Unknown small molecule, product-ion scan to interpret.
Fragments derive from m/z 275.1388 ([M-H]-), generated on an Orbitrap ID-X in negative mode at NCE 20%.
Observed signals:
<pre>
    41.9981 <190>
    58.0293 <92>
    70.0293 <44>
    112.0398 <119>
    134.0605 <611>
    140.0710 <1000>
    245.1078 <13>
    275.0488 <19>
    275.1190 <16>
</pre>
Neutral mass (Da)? 276.1474. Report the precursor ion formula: C15H19N2O3-. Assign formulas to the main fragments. 140.0710 C7H10NO2-, 134.0605 C8H8NO-, 112.0398 C5H6NO2-, 58.0293 C2H4NO-, 41.9981 CNO-. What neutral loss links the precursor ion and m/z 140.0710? C8H9NO. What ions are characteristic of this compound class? 41.9981 = cyanate. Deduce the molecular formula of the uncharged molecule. C15H20N2O3. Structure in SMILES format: O=C(NCCC1(O)CCC1)Nc1cccc2c1CCO2.
